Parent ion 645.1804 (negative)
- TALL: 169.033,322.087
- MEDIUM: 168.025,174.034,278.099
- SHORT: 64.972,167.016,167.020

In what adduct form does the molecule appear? [2M-H]-. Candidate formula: C14H17N3O4S. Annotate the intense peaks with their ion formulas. 322.087 C14H16N3O4S-, 174.034 C5H8N3O2S-, 169.033 C8H9O2S-. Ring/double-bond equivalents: 8. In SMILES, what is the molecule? CCc1ccc(S(=O)(=O)N(C)c2cnn(C)c2)cc1C(=O)O. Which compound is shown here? 2-ethyl-5-[methyl(1-methyl-1H-pyrazol-4-yl)sulfamoyl]benzoic acid. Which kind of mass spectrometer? Bruker timsTOF Pro 2. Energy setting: stepped 20/40/60 eV. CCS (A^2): 233.0.
